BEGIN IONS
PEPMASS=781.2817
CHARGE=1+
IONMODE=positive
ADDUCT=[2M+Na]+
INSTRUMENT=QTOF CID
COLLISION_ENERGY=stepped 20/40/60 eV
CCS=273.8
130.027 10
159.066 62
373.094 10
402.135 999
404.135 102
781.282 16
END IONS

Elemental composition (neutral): C19H25NO5S. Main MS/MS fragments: 402.135 C19H25NNaO5S+. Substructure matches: aniline nitrogen, sulfonamide, benzene ring. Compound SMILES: C(C)Oc1cc(C)c(OCC)cc1S(=O)(=O)Nc1ccccc1OCC.
